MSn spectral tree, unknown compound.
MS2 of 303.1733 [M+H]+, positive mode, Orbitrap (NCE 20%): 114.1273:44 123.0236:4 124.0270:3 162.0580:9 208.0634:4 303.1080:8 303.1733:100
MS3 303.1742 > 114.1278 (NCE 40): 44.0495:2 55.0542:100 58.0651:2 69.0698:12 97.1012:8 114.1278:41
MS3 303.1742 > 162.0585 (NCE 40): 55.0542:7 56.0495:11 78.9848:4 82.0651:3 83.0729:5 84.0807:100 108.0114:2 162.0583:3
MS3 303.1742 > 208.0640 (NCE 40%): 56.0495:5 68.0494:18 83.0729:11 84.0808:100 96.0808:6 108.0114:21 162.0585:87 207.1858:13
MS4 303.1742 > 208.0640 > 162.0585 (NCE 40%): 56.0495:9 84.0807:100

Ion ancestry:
C14H27N2O3S+ -(C7H11NO3S)-> C7H16N+
C14H27N2O3S+ -(C8H15NO)-> C6H12NO2S+
Provide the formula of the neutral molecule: C14H26N2O3S
Tentative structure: CC1CC(C)CN(C(=O)C2CCCN(S(C)(=O)=O)C2)C1
